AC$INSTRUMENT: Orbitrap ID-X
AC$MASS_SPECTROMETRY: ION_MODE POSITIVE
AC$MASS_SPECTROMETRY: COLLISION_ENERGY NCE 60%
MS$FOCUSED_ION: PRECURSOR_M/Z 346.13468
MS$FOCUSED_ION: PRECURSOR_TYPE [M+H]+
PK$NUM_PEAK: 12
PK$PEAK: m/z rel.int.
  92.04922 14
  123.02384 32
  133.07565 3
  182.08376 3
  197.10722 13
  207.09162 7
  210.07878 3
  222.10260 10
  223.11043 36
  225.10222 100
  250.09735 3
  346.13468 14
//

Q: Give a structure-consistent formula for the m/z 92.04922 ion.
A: C6H6N+
Q: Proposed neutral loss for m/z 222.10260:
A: C7H5FO
Q: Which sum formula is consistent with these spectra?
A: C21H16FN3O
Q: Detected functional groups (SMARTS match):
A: amide; benzene ring; imidazole; aryl fluoride
Q: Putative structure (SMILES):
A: c1ccc2nc(-c3ccc(NC(=O)c4ccccc4F)c(C)c3)[nH]c2c1
